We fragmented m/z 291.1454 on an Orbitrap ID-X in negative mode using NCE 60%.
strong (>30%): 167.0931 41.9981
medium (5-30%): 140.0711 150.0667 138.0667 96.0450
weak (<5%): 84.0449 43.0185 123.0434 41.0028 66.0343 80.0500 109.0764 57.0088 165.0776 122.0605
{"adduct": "[M-H]-", "precursor_ion": "C14H19N4O3-", "fragments": "167.0931 C7H11N4O-, 150.0667 C7H8N3O-, 140.0711 C7H10NO2-, 138.0667 C6H8N3O-, 41.9981 CNO-", "diagnostic_ions": "41.9981 = cyanate", "formula": "C14H20N4O3", "rdbe": "7", "groups": "amide, piperidine", "name": "5-{1-[(1S,2R,4R)-7-oxabicyclo[2.2.1]heptane-2-carbonyl]piperidin-4-yl}-2,3-dihydro-1H-1,2,4-triazol-3-one", "smiles": "O=C(C1CC2CCC1O2)N1CCC(c2n[nH]c(=O)[nH]2)CC1"}
